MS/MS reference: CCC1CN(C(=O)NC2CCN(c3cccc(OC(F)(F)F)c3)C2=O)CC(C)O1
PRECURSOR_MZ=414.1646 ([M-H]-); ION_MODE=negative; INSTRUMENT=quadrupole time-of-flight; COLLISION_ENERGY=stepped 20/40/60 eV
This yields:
# large
414.1650	285.0495
# medium
229.0592	225.1232	197.1297	84.9902
# small
176.0333	128.1078
